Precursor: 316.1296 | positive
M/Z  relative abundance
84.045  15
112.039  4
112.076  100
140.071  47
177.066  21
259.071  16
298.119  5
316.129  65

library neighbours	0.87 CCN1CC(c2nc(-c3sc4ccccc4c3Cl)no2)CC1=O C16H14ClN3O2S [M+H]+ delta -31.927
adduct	[M+H]+
neutral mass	315.1219
candidate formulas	C16H17N3O4 (+1.3 ppm), C11H20F3N3O2S (-1.6 ppm), C14H16F3N3O2 (+9.1 ppm); 43 CHNOPSFCl formulas within 10 ppm
formula	C16H17N3O4
fragments	177.066 C9H9N2O2+, 140.071 C7H10NO2+, 112.076 C6H10NO+
smiles	CCN1CC(C(=O)Nc2cccc3c2C(=O)N(C)C3=O)CC1=O
instrument	Bruker timsTOF Pro 2
collision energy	20 eV
ccs	177.4
